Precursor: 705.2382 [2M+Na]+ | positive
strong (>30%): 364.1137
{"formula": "C17H18F3NO3", "instrument": "Bruker timsTOF Pro 2", "collision_energy": "60 eV", "ccs": "264.1"}
